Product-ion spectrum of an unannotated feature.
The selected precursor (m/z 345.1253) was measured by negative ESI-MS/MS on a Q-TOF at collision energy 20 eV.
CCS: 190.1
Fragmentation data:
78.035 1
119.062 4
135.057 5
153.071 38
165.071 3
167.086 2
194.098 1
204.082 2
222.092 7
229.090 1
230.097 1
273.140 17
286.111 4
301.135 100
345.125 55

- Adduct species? [M-H]-
- Monoisotopic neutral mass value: 346.1317
- Precursor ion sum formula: C21H17N2O3-
- Fragmentation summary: 301.135 C20H17N2O-, 273.140 C19H17N2-, 222.092 C15H12NO-, 153.071 C12H9-, 135.057 C7H7N2O-
- Formula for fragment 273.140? C19H17N2-
- Parent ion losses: CO2 (carbon dioxide) to 301.135
- Empirical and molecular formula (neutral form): C21H18N2O3
- RDBE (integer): 14
- Notes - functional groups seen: carboxylic acid, amide, benzene ring, pyridine
- Structure, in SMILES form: c1(-c2ccccc2)ccccc1CN(C)C(=O)c1ccc(C(=O)O)cn1
- Identity: 6-[({[1,1'-biphenyl]-2-yl}methyl)(methyl)carbamoyl]pyridine-3-carboxylic acid
